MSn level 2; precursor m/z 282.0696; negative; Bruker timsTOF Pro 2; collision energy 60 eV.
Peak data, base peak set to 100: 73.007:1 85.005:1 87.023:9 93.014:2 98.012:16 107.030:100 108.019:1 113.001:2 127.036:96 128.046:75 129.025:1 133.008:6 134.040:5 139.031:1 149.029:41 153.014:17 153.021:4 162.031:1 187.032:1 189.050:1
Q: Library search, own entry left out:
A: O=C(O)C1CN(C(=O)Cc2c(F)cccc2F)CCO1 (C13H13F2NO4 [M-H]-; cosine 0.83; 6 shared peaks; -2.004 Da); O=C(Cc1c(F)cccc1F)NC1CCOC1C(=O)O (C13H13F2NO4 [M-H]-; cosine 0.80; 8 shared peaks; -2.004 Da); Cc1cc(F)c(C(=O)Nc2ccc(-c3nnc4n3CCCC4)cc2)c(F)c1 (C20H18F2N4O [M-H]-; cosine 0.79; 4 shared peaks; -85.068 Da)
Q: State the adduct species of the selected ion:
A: [M-H]-
Q: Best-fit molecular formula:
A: C12H11F2N3O3
Q: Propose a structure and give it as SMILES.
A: O=C(Cc1cc(F)ccc1F)N(C)Cc1noc(O)n1
